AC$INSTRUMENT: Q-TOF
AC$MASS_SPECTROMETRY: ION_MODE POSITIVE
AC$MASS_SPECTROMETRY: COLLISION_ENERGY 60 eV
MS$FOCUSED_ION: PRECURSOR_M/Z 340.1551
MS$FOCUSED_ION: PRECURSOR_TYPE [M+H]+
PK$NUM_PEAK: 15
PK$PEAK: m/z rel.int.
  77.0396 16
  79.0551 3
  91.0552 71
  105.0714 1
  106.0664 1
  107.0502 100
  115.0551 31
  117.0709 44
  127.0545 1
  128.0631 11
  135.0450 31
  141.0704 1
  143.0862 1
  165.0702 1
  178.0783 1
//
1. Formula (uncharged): C20H21NO4
2. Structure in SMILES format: O=C(O)c1ccc(CNC(=O)C2CCC(Cc3ccccc3)O2)cc1
